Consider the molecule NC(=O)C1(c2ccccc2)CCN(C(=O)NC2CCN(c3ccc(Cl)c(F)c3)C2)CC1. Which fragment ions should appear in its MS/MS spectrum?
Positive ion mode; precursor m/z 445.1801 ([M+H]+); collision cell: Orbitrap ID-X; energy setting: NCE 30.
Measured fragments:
56.0495 : 2 C3H6N+
131.0855 : 3 C10H11+
143.0856 : 2 C11H11+
160.1120 : 67 C11H14N+
188.1069 : 59 C12H14NO+
198.0477 : 6 C10H10ClFN+
203.1178 : 59 C12H15N2O+
205.1335 : 100 C12H17N2O+
213.0224 : 3 C9H7ClFN2O+
241.0538 : 95 C11H11ClFN2O+
249.1232 : 2
